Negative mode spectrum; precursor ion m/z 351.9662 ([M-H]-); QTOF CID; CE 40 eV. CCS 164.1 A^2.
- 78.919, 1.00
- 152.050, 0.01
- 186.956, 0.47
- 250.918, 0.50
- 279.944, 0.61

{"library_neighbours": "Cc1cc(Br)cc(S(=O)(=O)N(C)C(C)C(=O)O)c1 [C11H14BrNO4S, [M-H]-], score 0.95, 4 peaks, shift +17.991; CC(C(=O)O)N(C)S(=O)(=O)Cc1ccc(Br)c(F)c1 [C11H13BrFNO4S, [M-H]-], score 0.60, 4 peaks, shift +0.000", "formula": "C11H13BrFNO4S", "groups": "carboxylic acid; sulfonamide; benzene ring; aryl fluoride; aryl bromide", "smiles": "Cc1cc(F)c(Br)cc1S(=O)(=O)N(C)C(C)C(=O)O"}
